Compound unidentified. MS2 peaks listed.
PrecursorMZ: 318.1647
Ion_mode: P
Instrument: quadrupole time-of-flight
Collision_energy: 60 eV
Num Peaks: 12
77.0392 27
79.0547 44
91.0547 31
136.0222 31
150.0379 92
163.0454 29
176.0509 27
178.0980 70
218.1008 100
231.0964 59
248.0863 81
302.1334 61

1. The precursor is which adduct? [M+H]+
2. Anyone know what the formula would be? C17H23N3OS
3. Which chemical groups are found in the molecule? thiazole
4. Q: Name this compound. 4-(4-cyclohexyl-1,3-thiazol-2-yl)-5,6-diethyl-2,3-dihydropyridazin-3-one
5. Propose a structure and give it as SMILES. CCc1n[nH]c(=O)c(-c2nc(C3CCCCC3)cs2)c1CC
